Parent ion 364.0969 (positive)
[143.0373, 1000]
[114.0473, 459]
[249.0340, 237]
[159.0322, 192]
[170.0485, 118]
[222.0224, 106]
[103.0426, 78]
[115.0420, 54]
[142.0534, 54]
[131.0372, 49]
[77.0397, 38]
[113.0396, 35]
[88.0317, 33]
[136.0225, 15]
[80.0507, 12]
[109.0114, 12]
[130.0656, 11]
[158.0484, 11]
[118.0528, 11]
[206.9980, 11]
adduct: [M+H]+
neutral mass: 363.0889
candidate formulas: C16H17N3O5S (+2.0 ppm), C11H18ClF4N5S (-3.1 ppm), C12H13N9O3S (+9.4 ppm); 108 CHNOPSFCl formulas within 10 ppm
formula: C16H17N3O5S
rdbe: 10
smiles: CS(=O)(=O)c1ccccc1-n1cc(C(=O)N2CCCC2C(=O)O)cn1
instrument: Bruker timsTOF Pro 2
collision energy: 60 eV
ccs: 181.4
